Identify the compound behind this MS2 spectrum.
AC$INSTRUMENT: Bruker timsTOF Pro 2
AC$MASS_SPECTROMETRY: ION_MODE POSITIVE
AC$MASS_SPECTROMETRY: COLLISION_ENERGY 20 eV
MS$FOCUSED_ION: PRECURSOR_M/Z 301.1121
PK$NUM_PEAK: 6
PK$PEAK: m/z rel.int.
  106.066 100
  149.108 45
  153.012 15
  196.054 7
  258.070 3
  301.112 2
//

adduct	[M+H]+
neutral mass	300.1045
precursor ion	C15H17N4OS+
formula	C15H16N4OS
groups	tertiary amine; pyridine; thiophene
smiles	CC(c1cccnc1)N(C)Cc1nnc(-c2cccs2)o1
